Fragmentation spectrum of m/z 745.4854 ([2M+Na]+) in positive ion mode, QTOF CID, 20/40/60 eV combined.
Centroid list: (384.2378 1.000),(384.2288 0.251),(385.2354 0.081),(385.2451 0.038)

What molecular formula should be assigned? C19H31N5O2
